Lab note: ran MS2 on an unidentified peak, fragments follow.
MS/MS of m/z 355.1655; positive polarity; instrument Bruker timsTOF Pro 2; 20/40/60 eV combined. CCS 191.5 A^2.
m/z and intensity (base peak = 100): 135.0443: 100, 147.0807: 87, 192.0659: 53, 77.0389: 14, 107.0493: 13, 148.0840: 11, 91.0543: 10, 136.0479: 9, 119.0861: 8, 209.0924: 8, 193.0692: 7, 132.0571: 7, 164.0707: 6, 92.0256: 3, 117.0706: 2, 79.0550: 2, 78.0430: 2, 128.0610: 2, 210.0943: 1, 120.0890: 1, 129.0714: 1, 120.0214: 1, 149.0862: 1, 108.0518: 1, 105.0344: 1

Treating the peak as [M+H]+ leaves a neutral of 355.1655 - 1.0073 = 354.1582 Da.
Against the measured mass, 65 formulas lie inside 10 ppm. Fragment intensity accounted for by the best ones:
C20H22N2O4 +0.8 ppm, 88%
C17H23FN2O5 -2.5 ppm, 88%
C15H23ClN6O2 +3.2 ppm, 86%
C14H23N6O3P +3.7 ppm, 89%
Coverage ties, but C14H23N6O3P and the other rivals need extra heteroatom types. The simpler C20H22N2O4 is right (+0.8 ppm; RDBE 11).
Top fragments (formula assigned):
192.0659 C10H10NO3+, loss of C10H13NO
147.0807 C10H11O+, loss of C10H12N2O3
135.0443 C8H7O2+, loss of C12H16N2O2; methylenedioxybenzyl or methoxybenzoyl
119.0861 C9H11+, loss of C11H12N2O4
107.0493 C7H7O+, loss of C13H16N2O3
91.0543 C7H7+, loss of C13H16N2O4; benzyl/tropylium
77.0389 C6H5+, loss of C14H18N2O4; phenyl
Candidate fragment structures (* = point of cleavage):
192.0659 *C(=O)CNC(=O)c1ccccc1OC
147.0807 *C1CCCc2c(O)cccc21
135.0443 *C(=O)c1ccccc1OC
107.0493 *c1ccccc1OC
Compound: Oc1cccc2c1CCCC2NC(=O)CNC(=O)c1ccccc1OC; Formula: C20H22N2O4
